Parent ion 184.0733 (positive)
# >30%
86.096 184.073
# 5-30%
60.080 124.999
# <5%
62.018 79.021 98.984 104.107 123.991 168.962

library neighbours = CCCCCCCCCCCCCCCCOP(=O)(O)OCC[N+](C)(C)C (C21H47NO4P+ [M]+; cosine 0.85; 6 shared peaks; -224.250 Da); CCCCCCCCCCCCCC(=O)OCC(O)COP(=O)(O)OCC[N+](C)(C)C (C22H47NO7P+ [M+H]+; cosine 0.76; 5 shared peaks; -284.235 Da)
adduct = [M]+
formula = C5H15NO4P+
diagnostic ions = 60.080 = protonated trimethylamine
class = Organonitrogen compounds
smiles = C[N+](C)(C)CCOP(=O)(O)O
name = phosphocholine
reported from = Homo sapiens, Caenorhabditis elegans
instrument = Orbitrap ID-X
collision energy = NCE 20%
